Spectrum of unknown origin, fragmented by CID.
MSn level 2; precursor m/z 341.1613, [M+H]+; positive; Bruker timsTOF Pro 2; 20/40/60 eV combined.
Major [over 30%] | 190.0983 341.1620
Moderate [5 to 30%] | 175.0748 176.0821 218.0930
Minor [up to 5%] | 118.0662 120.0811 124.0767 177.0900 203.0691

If [M+H]+ is correct, the neutral compound is 341.1613 - 1.0073 = 340.1540 Da.
Got 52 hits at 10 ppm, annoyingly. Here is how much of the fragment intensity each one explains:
C11H20N10OS -0.6 ppm, 100%
C18H20N4O3 +1.4 ppm, 100%
C15H21FN4O4 -1.9 ppm, 100%
C16H25N2O4P -3.4 ppm, 100%
Tie-break: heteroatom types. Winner C18H20N4O3 (+1.4 ppm, RDBE 11); runner-up C11H20N10OS needs more element kinds.
Peak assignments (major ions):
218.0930 C11H12N3O2+, loss of C7H9NO
190.0983 C10H12N3O+, loss of C8H9NO2
176.0821 C9H10N3O+, loss of C9H11NO2
124.0767 C7H10NO+, loss of C11H11N3O2
120.0811 C8H10N+, loss of C10H11N3O3
Conclusion: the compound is c12nc(C)c(CC(=O)Nc3cccc(OC)c3)c(C)c1c(=O)[nH]n2C, formula C18H20N4O3.
